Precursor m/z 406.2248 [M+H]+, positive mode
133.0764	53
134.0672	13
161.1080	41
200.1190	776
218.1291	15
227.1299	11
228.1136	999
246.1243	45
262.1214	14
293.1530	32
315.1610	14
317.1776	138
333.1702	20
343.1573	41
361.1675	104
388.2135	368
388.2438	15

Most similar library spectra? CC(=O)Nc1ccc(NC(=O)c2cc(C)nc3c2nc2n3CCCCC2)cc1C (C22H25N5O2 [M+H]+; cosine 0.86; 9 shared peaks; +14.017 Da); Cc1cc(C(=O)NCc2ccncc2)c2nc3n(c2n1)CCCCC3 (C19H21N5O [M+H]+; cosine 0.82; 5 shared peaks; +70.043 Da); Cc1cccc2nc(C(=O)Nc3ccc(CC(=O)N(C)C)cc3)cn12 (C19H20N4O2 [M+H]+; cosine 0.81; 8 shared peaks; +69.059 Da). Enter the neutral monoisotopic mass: 405.2165. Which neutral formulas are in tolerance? C16H32F4N3O2P (+1.7 ppm), C23H27N5O2 (+2.6 ppm), C20H33F2NO3S (+6.4 ppm), C17H32ClN5O4 (+8.0 ppm); 66 CHNOPSFCl formulas within 10 ppm. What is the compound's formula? C23H27N5O2. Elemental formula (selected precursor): C23H28N5O2+. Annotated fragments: 388.2135 C23H26N5O+; 361.1675 C21H21N4O2+; 317.1776 C20H21N4+; 228.1136 C13H14N3O+; 200.1190 C12H14N3+. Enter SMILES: CCNC(=O)c1ccc(C)c(NC(=O)c2cc(C)nc3c2nc2n3CCCCC2)c1. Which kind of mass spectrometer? Bruker timsTOF Pro 2. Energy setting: 40 eV. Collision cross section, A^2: 206.1.
